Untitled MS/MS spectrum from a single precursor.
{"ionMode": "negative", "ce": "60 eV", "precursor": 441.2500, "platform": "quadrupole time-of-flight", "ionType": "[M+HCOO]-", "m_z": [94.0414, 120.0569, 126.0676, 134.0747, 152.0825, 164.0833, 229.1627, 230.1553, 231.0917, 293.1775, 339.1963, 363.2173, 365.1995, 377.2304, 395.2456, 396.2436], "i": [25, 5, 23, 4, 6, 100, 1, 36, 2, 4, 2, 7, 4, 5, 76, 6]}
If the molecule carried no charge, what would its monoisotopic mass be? 396.2525. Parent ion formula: C24H33N4O4-. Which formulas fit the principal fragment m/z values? 395.2456 C23H31N4O2-, 230.1553 C15H20NO-, 164.0833 C8H10N3O-, 126.0676 C5H8N3O-, 94.0414 C4H4N3-. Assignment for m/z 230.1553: C15H20NO-. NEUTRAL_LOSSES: CH2O2 (formic acid from the adduct) to 395.2456. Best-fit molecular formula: C23H32N4O2. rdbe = 10. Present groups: amide; methoxy; benzene ring. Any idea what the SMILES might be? COCc1nc2n(n1)CC(NC(=O)c1ccc3c(c1)C(C)(C)CCC3(C)C)CC2.
